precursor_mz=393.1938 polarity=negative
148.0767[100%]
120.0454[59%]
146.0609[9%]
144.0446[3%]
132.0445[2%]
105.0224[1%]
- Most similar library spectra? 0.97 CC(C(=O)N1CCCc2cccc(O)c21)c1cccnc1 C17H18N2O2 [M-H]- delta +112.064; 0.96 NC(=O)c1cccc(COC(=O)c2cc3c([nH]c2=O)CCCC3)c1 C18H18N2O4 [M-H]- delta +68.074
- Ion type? [M-H]-
- Determine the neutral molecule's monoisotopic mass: 394.2005
- Formula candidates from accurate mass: C16H32Cl2N6O (-1.0 ppm), C22H26N4O3 (+1.5 ppm), C17H32FN2O5P (-5.6 ppm), C19H36ClO4P (-7.4 ppm), C15H31N4O6P (+7.5 ppm); 71 CHNOPSFCl formulas within 10 ppm
- Which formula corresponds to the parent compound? C22H26N4O3
- What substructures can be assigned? amide, phenol, benzene ring, pyridine, piperazine
- SMILES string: O=C(CCC(=O)N1CCCc2cccc(O)c21)N1CCN(c2ccccn2)CC1
- MS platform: Bruker timsTOF Pro 2
- Energy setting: 60 eV
- CCS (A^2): 198.1
